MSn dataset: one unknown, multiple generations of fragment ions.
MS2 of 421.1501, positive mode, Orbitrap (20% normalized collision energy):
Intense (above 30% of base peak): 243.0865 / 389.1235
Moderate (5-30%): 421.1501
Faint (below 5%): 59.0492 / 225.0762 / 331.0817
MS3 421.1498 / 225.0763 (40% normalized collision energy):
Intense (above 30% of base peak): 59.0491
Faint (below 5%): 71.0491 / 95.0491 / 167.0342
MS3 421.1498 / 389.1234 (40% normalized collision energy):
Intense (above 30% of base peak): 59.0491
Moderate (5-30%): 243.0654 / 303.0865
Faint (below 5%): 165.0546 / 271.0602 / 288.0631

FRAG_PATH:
C21H25O9+, minus C10H12O4 gives C11H13O5+
C21H25O9+, minus CH4O gives C20H21O8+
Question: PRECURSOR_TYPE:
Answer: [M+H]+
Question: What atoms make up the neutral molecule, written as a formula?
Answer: C21H24O9
Question: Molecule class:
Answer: Carbonyl compounds
Question: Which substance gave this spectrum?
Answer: methyl 3,5-dimethoxy-2-[5-methoxy-6-(2-methoxypropyl)-4-oxopyran-3-carbonyl]benzoate
Question: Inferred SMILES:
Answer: COC(=O)c1cc(OC)cc(OC)c1C(=O)c1coc(CC(C)OC)c(OC)c1=O
